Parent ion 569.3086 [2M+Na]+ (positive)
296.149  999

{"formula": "C14H19N5O", "instrument": "Bruker timsTOF Pro 2", "collision_energy": "20 eV", "ccs": "258.6"}
